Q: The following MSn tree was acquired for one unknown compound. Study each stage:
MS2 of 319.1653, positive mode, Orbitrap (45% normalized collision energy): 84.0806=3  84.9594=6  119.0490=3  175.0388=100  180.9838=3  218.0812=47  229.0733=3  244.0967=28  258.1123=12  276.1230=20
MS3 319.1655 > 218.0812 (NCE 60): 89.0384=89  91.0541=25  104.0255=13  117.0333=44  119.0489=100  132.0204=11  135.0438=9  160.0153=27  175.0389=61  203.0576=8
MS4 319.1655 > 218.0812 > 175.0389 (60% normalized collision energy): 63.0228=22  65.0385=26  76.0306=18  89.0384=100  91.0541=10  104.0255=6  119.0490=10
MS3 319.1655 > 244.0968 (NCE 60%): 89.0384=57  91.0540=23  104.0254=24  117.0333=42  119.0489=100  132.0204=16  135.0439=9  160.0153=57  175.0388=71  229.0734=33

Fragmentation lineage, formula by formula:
C17H23N2O4+ -(C5H11NO)-> C12H12NO3+ -(C2H5N)-> C10H7O3+
C17H23N2O4+ -(C3H9NO)-> C14H14NO3+
adduct: [M+H]+
formula: C17H22N2O4
smiles: COc1cccc2cc(C(=O)N3CCN(CC(C)O)CC3)oc12
